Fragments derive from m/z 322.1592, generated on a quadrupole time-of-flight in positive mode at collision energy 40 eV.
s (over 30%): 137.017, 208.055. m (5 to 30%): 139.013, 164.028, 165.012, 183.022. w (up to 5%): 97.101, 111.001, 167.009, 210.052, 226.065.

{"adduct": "[M+H]+", "neutral_mass": "321.1511", "precursor_ion": "C16H24N3O2S+", "fragments": "208.055 C9H10N3OS+; 165.012 C7H5N2OS+; 164.028 C7H6N3S+; 137.017 C6H5N2S+; 97.101 C7H13+", "formula": "C16H23N3O2S", "rdbe": "7", "groups": "amide, imidazole, thiazole", "smiles": "CC1CCCCC1OCCNC(=O)Cc1cn2ccsc2n1"}
